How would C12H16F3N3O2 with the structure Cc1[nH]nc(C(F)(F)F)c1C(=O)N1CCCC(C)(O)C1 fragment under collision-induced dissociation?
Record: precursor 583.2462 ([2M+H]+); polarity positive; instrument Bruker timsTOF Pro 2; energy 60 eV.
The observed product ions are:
254.1118:17 234.1044:3 226.0787:3[C10H10F2N3O+] 198.0482:4 116.1070:3[C6H14NO+] 98.0968:100[C6H12N+] 87.0594:3 79.0557:3
Ion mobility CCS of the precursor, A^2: 219.2
